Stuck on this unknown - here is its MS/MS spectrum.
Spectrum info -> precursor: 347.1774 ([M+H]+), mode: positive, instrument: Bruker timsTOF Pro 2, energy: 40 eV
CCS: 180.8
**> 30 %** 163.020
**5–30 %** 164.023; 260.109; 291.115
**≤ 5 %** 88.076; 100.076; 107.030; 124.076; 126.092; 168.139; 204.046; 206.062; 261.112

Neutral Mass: 346.1693
Precursor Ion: C19H24FN2O3+
Fragments: 291.115 C15H16FN2O3+, 260.109 C15H15FNO2+, 168.139 C10H18NO+, 163.020 C9H4FO2+, 107.030 C7H4F+
Neutral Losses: C4H9NO (morpholine) to 260.109
Formula: C19H23FN2O3
Rdbe: 9
Smiles: CCC1CN(C(=O)c2cc3cc(F)ccc3o2)CC1N1CCOCC1
Name: 4-[4-ethyl-1-(5-fluoro-1-benzofuran-2-carbonyl)pyrrolidin-3-yl]morpholine
